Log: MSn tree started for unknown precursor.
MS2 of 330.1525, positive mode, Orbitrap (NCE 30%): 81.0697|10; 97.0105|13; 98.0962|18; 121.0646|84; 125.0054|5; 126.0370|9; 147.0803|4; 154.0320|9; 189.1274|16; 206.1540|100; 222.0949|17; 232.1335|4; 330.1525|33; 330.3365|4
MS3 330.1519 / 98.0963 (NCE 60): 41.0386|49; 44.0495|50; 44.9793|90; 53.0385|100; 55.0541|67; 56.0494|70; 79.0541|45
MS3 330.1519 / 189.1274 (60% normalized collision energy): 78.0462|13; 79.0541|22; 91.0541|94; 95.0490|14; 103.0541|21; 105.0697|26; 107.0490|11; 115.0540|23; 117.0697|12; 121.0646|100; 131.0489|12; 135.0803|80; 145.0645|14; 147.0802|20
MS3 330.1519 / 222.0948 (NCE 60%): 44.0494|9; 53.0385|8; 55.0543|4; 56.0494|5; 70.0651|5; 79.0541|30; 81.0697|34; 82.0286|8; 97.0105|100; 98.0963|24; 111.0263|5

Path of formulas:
C19H24NO2S+, minus C13H12O2S gives C6H12N+
C19H24NO2S+, minus C6H7NOS gives C13H17O+
C19H24NO2S+, minus C7H8O gives C12H16NOS+
adduct: [M+H]+
formula: C19H23NO2S
smiles: COc1ccc(C2CCCCN(C(=O)Cc3ccsc3)C2)cc1
